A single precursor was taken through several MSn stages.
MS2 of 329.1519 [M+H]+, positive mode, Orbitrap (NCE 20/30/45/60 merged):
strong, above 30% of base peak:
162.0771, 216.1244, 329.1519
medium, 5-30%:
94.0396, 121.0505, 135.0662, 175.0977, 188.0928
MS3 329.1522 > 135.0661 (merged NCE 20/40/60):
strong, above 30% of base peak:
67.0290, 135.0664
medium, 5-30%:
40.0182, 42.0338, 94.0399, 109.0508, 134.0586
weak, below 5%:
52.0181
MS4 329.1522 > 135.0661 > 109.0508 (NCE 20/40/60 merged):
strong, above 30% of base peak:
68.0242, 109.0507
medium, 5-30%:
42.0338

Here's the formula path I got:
C16H18FN6O+ -(C10H11FN2O)-> C6H7N4+ -(C2H2)-> C4H5N4+
What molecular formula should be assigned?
C16H17FN6O
What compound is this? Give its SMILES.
Cc1nnc2c(N3CCC(COc4ccc(F)cn4)C3)nccn12
